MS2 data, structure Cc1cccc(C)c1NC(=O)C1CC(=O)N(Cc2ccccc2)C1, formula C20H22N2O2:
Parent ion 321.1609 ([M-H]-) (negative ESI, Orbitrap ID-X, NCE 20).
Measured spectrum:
m/z: 202.0864 321.1599
I: 14 100
ion: [C12H12NO2-] [C20H21N2O2-]
